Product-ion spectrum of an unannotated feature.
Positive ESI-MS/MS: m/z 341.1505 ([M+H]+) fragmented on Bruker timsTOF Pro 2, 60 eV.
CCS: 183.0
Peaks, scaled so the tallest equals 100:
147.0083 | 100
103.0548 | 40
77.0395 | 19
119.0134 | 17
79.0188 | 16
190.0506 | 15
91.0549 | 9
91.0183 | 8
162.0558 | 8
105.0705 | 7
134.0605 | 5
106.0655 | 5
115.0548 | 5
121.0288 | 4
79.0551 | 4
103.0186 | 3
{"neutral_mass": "340.1423", "fragments": "190.0506 C10H8NO3+; 162.0558 C9H8NO2+; 147.0083 C8H3O3+; 119.0134 C7H3O2+; 103.0548 C8H7+; 91.0549 C7H7+; 91.0183 C6H3O+; 77.0395 C6H5+", "formula": "C19H20N2O4", "rdbe": "11", "groups": "amide; lactam; methoxy; benzene ring", "smiles": "COCC(NC(=O)c1ccc2c(c1)C(=O)NCCO2)c1ccccc1"}
